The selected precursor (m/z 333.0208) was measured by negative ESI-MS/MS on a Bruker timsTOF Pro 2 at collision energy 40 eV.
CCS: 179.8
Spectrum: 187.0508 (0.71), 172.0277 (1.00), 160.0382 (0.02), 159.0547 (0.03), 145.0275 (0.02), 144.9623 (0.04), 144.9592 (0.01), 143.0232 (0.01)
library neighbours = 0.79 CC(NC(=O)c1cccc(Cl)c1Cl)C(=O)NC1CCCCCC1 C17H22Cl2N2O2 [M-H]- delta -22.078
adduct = [M-H]-
neutral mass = 334.0276
candidate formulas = C15H3F5N4 (+0.9 ppm), C16H12Cl2N2O2 (+1.5 ppm), C9H14ClF2N2O5P (-4.8 ppm); 121 CHNOPSFCl formulas within 10 ppm
formula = C16H12Cl2N2O2
fragments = 187.0508 C10H7N2O2-; 172.0277 C9H4N2O2-; 144.9623 C6H3Cl2-
groups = amide; lactam; benzene ring; aryl chloride
smiles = CN1Cc2ccc(NC(=O)c3ccc(Cl)cc3Cl)cc2C1=O
